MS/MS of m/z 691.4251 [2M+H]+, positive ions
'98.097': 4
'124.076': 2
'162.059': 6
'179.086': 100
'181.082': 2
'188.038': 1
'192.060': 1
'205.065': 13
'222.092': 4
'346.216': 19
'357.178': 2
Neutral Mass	345.2086
Formula	C16H31N3O3S
Groups	sulfonamide, urea, piperidine
Smiles	C1CCCCC1CC(C)NC(=O)N1CCC(CS(N)(=O)=O)CC1
Instrument	Bruker timsTOF Pro 2
Collision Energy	60 eV
Ccs	260.7
